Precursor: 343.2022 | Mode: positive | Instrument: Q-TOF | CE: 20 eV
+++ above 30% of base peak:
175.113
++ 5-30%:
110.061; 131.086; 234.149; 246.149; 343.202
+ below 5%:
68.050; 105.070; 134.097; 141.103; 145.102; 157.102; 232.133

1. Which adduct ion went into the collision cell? [M+H]+
2. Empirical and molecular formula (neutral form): C20H26N2O3
3. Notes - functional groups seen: amide, benzene ring
4. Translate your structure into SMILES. Cc1ccccc1C1(C(=O)N(C)Cc2c(C)noc2C)CCOCC1
